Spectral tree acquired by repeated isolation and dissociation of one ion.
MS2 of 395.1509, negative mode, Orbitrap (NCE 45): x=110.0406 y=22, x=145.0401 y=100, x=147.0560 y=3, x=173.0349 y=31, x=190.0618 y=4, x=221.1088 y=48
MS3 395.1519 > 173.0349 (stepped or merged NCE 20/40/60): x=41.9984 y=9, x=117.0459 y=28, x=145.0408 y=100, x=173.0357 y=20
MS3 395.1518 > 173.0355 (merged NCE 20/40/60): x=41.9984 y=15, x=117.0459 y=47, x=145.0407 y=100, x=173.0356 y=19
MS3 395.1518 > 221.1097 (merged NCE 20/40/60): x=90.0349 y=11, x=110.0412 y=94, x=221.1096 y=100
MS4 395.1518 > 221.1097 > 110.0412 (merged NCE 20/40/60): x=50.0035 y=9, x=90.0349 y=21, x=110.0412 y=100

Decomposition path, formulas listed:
C21H20FN4O3- -(C12H15FN2O)-> C9H5N2O2-
C21H20FN4O3- -(C12H15FN2O)-> C9H5N2O2-
C21H20FN4O3- -(C9H6N2O2)-> C12H14FN2O- -(C6H9NO)-> C6H5FN-
{"adduct": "[M-H]-", "formula": "C21H21FN4O3", "smiles": "O=C(Nc1cccc(F)c1)C1CCN(C(=O)Cn2c(=O)[nH]c3ccccc32)CC1"}
